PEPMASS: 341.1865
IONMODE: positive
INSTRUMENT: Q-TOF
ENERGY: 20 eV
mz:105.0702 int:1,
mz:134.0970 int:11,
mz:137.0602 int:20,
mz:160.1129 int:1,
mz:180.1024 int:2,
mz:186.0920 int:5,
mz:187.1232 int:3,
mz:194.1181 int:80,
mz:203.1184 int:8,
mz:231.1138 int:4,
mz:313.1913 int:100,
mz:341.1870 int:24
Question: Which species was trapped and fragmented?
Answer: [M+H]+
Question: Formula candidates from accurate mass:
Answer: C20H24N2O3 (+1.6 ppm), C15H25ClN6O (+4.1 ppm), C15H30F2N2S2 (-7.7 ppm), C13H29N2O6P (+8.5 ppm), C18H23F3N2O (+8.7 ppm); 42 CHNOPSFCl formulas within 10 ppm
Question: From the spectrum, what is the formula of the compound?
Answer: C20H24N2O3
Question: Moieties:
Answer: amide; lactam; benzene ring; furan
Question: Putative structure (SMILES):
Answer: CCc1oc(C(=O)N2CCCNC(=O)C2Cc2ccccc2)cc1C
